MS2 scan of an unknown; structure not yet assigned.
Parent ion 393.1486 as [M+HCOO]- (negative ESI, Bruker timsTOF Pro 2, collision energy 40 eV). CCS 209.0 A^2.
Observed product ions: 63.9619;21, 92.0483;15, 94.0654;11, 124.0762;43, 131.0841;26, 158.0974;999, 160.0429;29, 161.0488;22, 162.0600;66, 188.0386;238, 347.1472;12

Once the [M+HCOO]- adduct is accounted for, M = 393.1486 - 44.9982 = 348.1504 Da.
Formula: C18H24N2O3S, -1.1 ppm, RDBE 8 (one of 66 candidates at 10 ppm).
How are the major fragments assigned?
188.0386 C7H10NO3S-, loss of C12H15NO2
162.0600 C6H12NO2S-, loss of C13H13NO3
158.0974 C11H12N-, loss of C8H13NO5S
124.0762 C7H10NO-, loss of C12H15NO4S
The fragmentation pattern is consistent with O=C(NCC1CCS(=O)(=O)CC1)N1CCC=C(c2ccccc2)C1, formula C18H24N2O3S.
